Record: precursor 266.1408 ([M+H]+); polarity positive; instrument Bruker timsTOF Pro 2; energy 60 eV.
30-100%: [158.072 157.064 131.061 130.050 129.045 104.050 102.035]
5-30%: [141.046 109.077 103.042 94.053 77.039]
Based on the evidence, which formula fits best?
C15H15N5
Which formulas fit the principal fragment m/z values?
158.072 C9H8N3+; 157.064 C9H7N3+; 131.061 C8H7N2+; 129.045 C8H5N2+; 102.035 C7H4N+
What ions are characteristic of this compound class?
77.039 = phenyl
Chemical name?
4-{1-methyl-1H,4H,5H,6H,7H-imidazo[4,5-c]pyridin-5-yl}quinazoline
Tentative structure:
Cn1cnc2c1CCN(c1ncnc3ccccc13)C2
